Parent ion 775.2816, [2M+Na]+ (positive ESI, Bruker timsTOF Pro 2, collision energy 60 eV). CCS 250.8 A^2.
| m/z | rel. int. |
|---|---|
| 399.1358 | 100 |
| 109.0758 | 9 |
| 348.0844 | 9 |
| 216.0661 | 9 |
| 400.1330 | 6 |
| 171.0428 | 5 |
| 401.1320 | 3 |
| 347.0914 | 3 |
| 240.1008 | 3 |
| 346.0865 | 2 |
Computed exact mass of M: 376.1457. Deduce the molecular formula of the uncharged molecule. C19H24N2O4S. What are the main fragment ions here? 109.0758 C6H9N2+. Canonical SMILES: Cc1c(CNC(=O)N2CCCC3(CCS(=O)(=O)C3)C2)oc2ccccc12.
